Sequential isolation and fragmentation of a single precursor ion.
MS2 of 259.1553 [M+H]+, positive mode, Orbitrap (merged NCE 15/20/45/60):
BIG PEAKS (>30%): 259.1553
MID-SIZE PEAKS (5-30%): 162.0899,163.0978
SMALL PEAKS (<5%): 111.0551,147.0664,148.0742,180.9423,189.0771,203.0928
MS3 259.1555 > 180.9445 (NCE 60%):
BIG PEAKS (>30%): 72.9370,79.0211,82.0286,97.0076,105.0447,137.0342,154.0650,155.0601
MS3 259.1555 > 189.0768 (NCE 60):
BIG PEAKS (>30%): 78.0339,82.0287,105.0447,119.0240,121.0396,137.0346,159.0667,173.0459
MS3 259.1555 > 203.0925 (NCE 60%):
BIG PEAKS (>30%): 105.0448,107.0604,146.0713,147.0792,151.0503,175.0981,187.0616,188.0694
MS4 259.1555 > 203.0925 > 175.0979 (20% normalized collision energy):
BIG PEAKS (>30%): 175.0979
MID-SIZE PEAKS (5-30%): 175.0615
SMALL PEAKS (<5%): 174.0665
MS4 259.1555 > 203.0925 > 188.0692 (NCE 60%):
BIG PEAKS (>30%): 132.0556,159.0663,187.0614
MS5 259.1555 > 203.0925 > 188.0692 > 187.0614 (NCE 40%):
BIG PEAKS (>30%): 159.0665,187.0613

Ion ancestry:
C14H19N4O+ -(C5H10)-> C9H9N4O+
C14H19N4O+ -(C4H8)-> C10H11N4O+ -(CO)-> C9H11N4+
C14H19N4O+ -(C4H8)-> C10H11N4O+ -(CH3)-> C9H8N4O+ -(H)-> C9H7N4O+
From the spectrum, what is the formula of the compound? C14H18N4O. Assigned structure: Cc1nn(C)c2ncc(NC(=O)C3CC3(C)C)cc12.
